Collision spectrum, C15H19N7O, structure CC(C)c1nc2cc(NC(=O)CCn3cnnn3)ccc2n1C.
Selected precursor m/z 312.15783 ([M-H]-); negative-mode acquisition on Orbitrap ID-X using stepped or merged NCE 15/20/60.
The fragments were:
41.00274	17
41.01398	6
69.02003	53
173.09485	41
188.11856	6
230.12900	5
242.13001	2
284.15094	100
312.15703	20
